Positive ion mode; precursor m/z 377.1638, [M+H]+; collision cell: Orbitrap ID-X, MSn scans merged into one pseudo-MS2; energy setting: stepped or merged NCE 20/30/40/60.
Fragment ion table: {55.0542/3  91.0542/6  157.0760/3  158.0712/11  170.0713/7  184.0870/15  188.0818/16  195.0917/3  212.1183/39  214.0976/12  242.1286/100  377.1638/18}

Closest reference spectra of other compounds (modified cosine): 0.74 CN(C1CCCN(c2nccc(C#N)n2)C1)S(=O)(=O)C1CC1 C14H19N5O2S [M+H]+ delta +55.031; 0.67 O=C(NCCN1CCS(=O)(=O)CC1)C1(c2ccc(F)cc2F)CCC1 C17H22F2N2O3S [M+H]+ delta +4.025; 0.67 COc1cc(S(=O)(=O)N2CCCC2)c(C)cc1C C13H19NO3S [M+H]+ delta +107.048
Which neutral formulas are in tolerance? C18H24N4O3S (-1.0 ppm), C14H28F3N2O2PS (+1.1 ppm), C26H20N2O (-2.8 ppm); 49 CHNOPSFCl formulas within 5 ppm
Write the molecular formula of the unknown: C18H24N4O3S
Note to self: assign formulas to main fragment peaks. 242.1286 C14H16N3O+; 214.0976 C12H12N3O+; 212.1183 C13H14N3+; 195.0917 C13H11N2+; 188.0818 C10H10N3O+; 184.0870 C11H10N3+; 170.0713 C10H8N3+; 158.0712 C9H8N3+
2D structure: CN(C1CCCN(c2nc3c(cc2C#N)COCC3)C1)S(=O)(=O)C1CC1
